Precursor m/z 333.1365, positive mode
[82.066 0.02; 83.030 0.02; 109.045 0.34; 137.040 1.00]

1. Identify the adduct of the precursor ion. [M+H]+
2. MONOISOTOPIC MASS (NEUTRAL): 332.1285
3. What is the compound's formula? C16H17FN4O3
4. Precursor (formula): C16H18FN4O3+
5. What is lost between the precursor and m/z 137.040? C8H12N4O2
6. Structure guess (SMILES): Cc1ccc(C(=O)NC2CC(C(=O)O)CC2n2ccnn2)cc1F
7. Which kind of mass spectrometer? Bruker timsTOF Pro 2
8. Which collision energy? 40 eV
9. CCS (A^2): 178.6
